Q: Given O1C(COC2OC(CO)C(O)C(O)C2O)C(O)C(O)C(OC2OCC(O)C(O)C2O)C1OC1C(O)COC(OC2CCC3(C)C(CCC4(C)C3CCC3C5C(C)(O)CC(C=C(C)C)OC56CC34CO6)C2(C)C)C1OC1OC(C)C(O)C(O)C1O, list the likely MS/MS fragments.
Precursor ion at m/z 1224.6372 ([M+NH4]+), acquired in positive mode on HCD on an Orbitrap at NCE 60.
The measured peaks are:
strong (>30%): 69.033 [C4H5O+] 71.049 [C4H7O+] 83.049 [C5H7O+] 85.028 [C4H5O2+] 97.028 [C5H5O2+]
